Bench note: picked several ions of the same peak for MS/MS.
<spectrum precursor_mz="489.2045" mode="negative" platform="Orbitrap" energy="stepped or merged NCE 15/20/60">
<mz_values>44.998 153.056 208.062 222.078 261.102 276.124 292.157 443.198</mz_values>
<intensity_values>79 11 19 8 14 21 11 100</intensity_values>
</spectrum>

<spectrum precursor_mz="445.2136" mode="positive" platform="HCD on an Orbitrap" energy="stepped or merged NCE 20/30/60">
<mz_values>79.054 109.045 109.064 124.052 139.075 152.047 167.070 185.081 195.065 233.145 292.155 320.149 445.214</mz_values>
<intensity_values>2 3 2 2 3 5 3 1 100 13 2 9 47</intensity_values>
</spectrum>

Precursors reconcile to 444.2063 from 489.2045 as [M+HCOO]-, 444.2063 from 445.2136 as [M+H]+.
Give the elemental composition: C24H29FN2O5
Assigned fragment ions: from the [M+H]+ precursor, 320.149 C17H22NO5+; 233.145 C14H18FN2+; 195.065 C10H11O4+; 167.070 C9H11O3+; 152.047 C8H8O3+
Annotation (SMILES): N(Cc1ccc(F)cc1)C(=O)C1(C)CCCN(C(=O)c2cc(OC)c(OC)c(OC)c2)C1
